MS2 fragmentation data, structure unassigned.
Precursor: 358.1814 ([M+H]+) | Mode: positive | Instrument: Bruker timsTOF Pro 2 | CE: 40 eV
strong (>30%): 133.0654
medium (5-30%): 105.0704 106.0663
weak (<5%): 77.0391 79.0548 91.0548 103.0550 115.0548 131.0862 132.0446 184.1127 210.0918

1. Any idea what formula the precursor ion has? C24H24NO2+
2. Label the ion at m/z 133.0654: C9H9O+
3. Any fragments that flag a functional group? 91.0548 = benzyl/tropylium
4. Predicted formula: C24H23NO2
5. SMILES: O=C(CC1OCCc2ccccc21)Nc1ccccc1Cc1ccccc1
6. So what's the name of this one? N-(2-benzylphenyl)-2-(3,4-dihydro-1H-2-benzopyran-1-yl)acetamide
